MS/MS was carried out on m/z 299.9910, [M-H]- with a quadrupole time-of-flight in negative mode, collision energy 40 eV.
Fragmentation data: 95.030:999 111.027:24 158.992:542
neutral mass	300.9976
formula	C12H9ClFNO3S
smiles	O=S(=O)(Nc1cc(Cl)ccc1O)c1ccc(F)cc1
